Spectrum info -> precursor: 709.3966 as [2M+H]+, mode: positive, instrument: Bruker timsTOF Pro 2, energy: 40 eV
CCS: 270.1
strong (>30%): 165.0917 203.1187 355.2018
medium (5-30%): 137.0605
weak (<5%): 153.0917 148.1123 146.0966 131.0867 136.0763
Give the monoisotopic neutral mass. 354.1943
Q: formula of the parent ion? C42H53N4O6+
Q: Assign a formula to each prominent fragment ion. 355.2018 C21H27N2O3+, 203.1187 C12H15N2O+, 165.0917 C10H13O2+
Deduce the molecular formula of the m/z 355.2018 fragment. C21H27N2O3+
Formula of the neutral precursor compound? C21H26N2O3
Double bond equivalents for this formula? 10
Contained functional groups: methoxy; urea; benzene ring
Suggested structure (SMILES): N(C(=O)NCc1ccc(OCC)c(OC)c1)C1Cc2ccccc2C1C
